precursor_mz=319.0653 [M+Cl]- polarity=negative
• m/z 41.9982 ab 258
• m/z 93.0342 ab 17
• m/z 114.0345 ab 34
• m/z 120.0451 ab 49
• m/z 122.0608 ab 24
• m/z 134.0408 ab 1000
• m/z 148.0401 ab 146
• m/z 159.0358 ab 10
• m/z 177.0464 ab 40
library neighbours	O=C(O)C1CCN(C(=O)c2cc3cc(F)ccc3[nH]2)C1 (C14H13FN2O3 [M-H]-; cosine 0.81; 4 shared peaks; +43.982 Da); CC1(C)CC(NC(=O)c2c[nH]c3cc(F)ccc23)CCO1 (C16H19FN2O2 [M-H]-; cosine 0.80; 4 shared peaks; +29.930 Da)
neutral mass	284.0961
formula	C16H13FN2O2
fragments	177.0464 C9H6FN2O-, 148.0401 C8H6NO2-, 134.0408 C8H5FN-, 120.0451 C7H6NO-, 114.0345 C8H4N-, 41.9982 CNO-
diagnostic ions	41.9982 = cyanate
smiles	O=C(NCc1cccc(O)c1)c1cc2cc(F)ccc2[nH]1
instrument	Orbitrap ID-X
collision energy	60% (normalized)
